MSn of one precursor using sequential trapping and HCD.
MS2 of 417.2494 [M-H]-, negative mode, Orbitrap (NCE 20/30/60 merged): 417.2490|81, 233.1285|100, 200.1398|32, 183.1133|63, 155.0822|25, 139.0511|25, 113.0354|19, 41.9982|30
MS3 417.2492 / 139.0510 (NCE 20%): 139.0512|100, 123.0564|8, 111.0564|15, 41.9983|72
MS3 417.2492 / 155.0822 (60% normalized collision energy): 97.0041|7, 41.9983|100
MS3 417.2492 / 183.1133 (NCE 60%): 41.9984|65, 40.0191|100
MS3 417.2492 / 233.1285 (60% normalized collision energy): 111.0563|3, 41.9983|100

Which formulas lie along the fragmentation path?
C22H33N4O4-, minus C16H26N2O2 gives C6H7N2O2-
C22H33N4O4-, minus C15H22N2O2 gives C7H11N2O2-
C22H33N4O4-, minus C13H18N2O2 gives C9H15N2O2-
C22H33N4O4-, minus C9H16N2O2 gives C13H17N2O2-
formula	C22H34N4O4
class	Carboxylic acids and derivatives / Amino acids, peptides, and analogues
smiles	CC=CC=CC=CC(=O)N(C)C(C(=O)NC(C)C(=O)N1CCCC1C(N)=O)C(C)C
